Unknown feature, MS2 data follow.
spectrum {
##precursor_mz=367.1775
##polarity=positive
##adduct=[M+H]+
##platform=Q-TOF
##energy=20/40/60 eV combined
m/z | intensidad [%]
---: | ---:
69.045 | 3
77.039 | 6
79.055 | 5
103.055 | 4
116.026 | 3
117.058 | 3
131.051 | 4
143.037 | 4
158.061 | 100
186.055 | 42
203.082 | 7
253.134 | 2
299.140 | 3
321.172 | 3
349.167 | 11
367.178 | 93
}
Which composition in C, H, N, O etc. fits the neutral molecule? C20H22N4O3
SMILES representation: c1cc2c(C(=O)NC3CC(Cn4cccn4)CC3O)ccnc2cc1OC
